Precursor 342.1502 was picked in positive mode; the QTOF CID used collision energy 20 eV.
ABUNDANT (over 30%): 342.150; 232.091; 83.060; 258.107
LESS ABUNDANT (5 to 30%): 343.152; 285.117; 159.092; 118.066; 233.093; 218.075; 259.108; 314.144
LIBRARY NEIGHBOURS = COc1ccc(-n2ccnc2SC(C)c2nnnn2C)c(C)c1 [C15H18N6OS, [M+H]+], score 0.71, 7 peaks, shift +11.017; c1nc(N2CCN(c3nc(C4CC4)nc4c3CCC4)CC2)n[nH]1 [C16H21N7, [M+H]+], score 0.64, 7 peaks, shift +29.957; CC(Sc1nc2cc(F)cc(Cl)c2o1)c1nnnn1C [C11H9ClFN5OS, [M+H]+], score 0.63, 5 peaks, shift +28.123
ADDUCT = [M+H]+
FORMULA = C16H19N7S
SMILES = C=CCn1c(SC(C)c2nnnn2C)nnc1-c1ccccc1C
